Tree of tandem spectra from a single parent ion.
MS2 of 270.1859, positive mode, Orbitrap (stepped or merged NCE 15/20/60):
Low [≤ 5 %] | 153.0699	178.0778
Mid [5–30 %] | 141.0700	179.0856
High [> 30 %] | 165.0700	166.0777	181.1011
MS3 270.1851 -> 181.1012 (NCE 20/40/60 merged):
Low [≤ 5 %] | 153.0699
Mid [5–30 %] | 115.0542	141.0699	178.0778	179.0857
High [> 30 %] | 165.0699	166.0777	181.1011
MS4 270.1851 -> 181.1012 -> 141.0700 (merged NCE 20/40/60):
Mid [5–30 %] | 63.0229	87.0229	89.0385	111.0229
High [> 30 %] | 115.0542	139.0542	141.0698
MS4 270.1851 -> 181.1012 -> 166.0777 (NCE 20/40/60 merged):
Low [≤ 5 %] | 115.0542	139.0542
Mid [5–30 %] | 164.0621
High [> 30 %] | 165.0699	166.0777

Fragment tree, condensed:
C18H24NO+ -(C4H11NO)-> C14H13+ -(C3H4)-> C11H9+
C18H24NO+ -(C4H11NO)-> C14H13+ -(CH3)-> C13H10+
What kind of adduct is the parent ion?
[M+H]+
Which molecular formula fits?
C18H23NO
Which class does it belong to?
Benzene and substituted derivatives / Diphenylmethanes
SMILES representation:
Cc1ccccc1C(OCCN(C)C)c1ccccc1
Which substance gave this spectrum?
Lopac-O-3752
